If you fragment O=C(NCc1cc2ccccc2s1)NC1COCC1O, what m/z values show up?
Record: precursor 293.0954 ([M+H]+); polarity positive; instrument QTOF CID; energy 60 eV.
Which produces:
m/z	68.981	77.040	103.055	104.071	115.055	121.011	147.027
INTENSITY	5	4	16	4	9	3	100
annotation	-	C6H5+	-	C4H10NO2+	-	-	C9H7S+
CCS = 164.3
